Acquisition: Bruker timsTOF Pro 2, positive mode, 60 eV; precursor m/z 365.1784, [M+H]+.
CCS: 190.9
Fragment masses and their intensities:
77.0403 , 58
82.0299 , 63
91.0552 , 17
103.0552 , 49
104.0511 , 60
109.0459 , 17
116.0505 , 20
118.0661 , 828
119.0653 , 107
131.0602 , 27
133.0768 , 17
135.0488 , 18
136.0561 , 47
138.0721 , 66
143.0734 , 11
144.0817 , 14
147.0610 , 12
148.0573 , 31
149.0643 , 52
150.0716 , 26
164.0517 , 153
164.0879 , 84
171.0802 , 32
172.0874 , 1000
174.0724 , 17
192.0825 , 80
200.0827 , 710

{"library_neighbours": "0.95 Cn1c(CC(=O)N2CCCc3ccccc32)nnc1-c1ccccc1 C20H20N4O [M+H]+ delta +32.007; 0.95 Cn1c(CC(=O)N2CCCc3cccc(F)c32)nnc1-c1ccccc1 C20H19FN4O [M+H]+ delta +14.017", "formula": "C21H21FN4O", "smiles": "Cc1ccc(F)c2c1N(C(=O)Cc1nnc(-c3ccccc3)n1C)CCC2", "name": "1-(5-fluoro-8-methyl-1,2,3,4-tetrahydroquinolin-1-yl)-2-(4-methyl-5-phenyl-4H-1,2,4-triazol-3-yl)ethan-1-one"}
